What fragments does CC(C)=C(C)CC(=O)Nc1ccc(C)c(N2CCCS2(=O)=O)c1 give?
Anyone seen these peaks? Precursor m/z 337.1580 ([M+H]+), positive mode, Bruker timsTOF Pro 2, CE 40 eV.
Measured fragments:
118.066	10	C8H8N+
133.078	12
135.093	15	C8H11N2+
146.089	7
161.072	100	C9H9N2O+
161.108	7	C10H13N2+
187.088	18	C11H11N2O+
227.086	10	C10H15N2O2S+
CCS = 180.7
